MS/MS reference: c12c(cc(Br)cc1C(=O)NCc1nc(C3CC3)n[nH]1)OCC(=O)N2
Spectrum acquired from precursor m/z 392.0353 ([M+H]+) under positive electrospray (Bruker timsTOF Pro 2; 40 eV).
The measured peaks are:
122.0716:100[C6H8N3+] 253.9448:82[C9H5BrNO3+] 139.0981:77[C6H11N4+] 225.9511:17[C8H5BrNO2+] 119.0360:9[C5H3N4+] 197.9547:5[C7H5BrNO+] 68.0495:4 110.0713:3[C5H8N3+]
Ion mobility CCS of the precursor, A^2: 187.1
